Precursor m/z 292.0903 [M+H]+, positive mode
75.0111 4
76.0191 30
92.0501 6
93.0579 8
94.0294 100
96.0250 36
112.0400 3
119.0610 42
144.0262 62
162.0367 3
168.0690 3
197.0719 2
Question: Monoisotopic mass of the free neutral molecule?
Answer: 291.0819
Question: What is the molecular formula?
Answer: C14H11F2N3O2
Question: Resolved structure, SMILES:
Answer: c12cccnc1CN(C(=O)c1ccc(OC(F)F)cn1)C2
Question: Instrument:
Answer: Bruker timsTOF Pro 2
Question: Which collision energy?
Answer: 60 eV
Question: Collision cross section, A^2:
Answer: 169.4
